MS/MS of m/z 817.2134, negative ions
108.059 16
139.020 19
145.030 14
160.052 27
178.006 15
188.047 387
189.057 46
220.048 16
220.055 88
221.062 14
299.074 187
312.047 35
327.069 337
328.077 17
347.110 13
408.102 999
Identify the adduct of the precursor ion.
[2M-H]-
Which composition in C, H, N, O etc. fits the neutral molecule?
C21H19N3O4S
Major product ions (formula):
408.102 C21H18N3O4S-
Structure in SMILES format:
Cc1c(O)ccc2c(CSc3nnc(C4CC4)n3Cc3ccco3)cc(=O)oc12
Instrument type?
Bruker timsTOF Pro 2
CE:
60 eV
Collision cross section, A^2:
264.9
